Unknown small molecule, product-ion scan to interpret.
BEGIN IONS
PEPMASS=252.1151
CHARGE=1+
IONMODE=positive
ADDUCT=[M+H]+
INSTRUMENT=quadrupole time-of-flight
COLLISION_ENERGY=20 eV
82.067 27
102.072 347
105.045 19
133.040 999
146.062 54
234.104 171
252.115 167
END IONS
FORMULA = C12H14FN3O2
SMILES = Cn1cc(C#N)cc1C(=O)N1CC(F)CC1CO
